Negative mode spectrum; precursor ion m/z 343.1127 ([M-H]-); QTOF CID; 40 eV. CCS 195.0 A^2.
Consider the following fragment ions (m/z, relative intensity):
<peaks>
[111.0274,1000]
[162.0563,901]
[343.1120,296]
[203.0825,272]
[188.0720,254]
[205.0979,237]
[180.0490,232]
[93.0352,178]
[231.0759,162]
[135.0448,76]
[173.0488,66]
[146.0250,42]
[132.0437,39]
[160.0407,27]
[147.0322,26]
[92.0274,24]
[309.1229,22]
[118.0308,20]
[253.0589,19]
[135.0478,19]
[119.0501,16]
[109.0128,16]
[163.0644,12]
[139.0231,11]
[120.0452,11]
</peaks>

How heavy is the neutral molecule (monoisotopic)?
344.1195
Precursor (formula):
C18H19N2O3S-
Identify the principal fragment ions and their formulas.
203.0825 C11H11N2O2-; 162.0563 C9H8NO2-; 111.0274 C6H7S-
m/z 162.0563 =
C9H8NO2-
Lost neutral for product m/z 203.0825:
C7H8OS
From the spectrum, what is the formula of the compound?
C18H20N2O3S
Ring/double-bond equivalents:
10
Functional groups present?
amide, phenol, benzene ring, piperazine, thiophene
Tentative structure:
CCc1ccc(C(=O)N2CCN(C(=O)c3cccc(O)c3)CC2)s1
